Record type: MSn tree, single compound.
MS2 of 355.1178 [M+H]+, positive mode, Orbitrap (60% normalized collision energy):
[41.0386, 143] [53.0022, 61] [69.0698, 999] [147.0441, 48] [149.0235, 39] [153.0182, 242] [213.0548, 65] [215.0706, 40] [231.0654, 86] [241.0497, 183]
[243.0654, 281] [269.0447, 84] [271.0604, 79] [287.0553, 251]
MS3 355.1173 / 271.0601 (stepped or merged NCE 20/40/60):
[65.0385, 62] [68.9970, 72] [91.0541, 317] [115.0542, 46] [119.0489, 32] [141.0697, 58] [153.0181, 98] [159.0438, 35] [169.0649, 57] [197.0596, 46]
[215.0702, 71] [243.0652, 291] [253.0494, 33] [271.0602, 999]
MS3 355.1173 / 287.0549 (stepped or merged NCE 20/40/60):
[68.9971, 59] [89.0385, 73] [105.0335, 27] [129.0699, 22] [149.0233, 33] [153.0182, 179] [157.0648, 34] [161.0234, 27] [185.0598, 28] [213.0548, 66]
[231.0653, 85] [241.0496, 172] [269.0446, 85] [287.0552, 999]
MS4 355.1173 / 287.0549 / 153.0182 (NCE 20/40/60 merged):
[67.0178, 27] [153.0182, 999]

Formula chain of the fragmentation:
C20H19O6+, minus C5H8O gives C15H11O5+
C20H19O6+, minus C5H8 gives C15H11O6+
formula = C20H18O6
class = Isoflavonoids
smiles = C(C=C(C)C)c1cc(-c2coc3cc(O)cc(O)c3c2=O)cc(O)c1O
name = Glycyrrhisoflavone
main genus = Glycyrrhiza
